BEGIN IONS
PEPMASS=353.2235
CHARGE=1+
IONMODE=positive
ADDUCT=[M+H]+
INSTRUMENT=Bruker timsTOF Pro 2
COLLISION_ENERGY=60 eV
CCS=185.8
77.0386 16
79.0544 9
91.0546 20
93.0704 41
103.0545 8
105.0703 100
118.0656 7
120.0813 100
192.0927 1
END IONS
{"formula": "C22H28N2O2", "smiles": "Cc1ccccc1CC(=O)NCc1ccccc1CN1CCC(O)CC1"}
